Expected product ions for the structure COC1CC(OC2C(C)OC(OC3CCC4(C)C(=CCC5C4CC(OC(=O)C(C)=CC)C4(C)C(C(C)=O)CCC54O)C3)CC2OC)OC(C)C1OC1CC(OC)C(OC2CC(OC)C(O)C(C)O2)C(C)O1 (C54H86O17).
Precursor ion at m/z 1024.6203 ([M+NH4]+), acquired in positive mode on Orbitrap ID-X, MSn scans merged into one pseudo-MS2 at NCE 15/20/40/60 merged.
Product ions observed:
41.0387 11
43.0179 34
59.0491 18
67.0541 21
69.0333 14
69.0698 7
79.0541 11
81.0334 18
95.0490 27
97.0646 100
113.0595 17
145.0858 47
147.0804 13
157.1012 8
239.1279 15
257.1384 12
289.1650 9
295.2059 43
306.1913 8
313.2164 13
